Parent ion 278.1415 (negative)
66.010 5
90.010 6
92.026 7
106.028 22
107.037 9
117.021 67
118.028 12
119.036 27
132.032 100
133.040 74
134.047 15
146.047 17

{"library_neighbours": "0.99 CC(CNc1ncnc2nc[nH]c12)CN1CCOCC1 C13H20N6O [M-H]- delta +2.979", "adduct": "[M-H]-", "formula": "C16H17N5", "fragments": "146.047 C6H4N5-; 133.040 C5H3N5-; 132.032 C5H2N5-; 119.036 C5H3N4-; 117.021 C5HN4-", "smiles": "c1cccc2c1CC(CNc1ncnc3nc[nH]c13)CC2", "instrument": "Bruker timsTOF Pro 2", "collision_energy": "60 eV", "ccs": "173.2"}
